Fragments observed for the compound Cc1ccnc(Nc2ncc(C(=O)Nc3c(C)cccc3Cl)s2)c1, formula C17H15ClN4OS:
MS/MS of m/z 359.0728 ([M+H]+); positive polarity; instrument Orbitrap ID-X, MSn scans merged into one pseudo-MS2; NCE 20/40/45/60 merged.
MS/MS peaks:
MZ, Intensity
65.0385, 25
80.0493, 29
81.0572, 22
92.0494, 15
93.0572, 3
94.0650, 6
110.0599, 47
121.0759, 32
125.0293, 44
132.0681, 5
138.0371, 46
150.0370, 16
165.0481, 32
166.0320, 100
193.0428, 69
359.0724, 8
